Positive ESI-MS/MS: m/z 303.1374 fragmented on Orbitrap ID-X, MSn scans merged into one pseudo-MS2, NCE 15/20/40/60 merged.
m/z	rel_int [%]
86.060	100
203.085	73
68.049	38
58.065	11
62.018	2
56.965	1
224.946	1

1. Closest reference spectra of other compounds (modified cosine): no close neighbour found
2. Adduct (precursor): [M+H]+
3. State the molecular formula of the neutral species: C13H22N2O4S
4. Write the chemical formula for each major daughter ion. 203.085 C8H15N2O2S+; 86.060 C4H8NO+; 68.049 C4H6N+; 58.065 C3H8N+
5. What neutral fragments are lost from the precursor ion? C5H8O2 (a Boc group, as isobutene + CO2) to 203.085
6. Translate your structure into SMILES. CC(C)(C)OC(=O)N1CC(O)CC1C(=O)N1CCSC1
